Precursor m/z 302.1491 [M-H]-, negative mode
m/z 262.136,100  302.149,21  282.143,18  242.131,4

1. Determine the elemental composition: C14H20F3N3O
2. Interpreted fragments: 282.143 C14H18F2N3O-, 262.136 C14H17FN3O-, 242.131 C14H16N3O-
3. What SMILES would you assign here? CC(C)(C)CC(NC(=O)c1cc(C2CC2)[nH]n1)C(F)(F)F
4. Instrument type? Bruker timsTOF Pro 2
5. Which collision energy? 20 eV
6. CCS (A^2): 173.4
